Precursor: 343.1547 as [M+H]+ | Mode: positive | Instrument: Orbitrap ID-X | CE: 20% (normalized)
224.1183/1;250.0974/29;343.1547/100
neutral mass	342.1481
formula	C21H18N4O
rdbe	15
groups	urea; benzene ring; pyridine; imidazole
name	N-[3-(7-methylimidazo[1,2-a]pyridin-2-yl)phenyl]-N'-phenylurea
smiles	O=C(Nc1ccccc1)Nc1cccc(-c2cn3ccc(C)cc3n2)c1
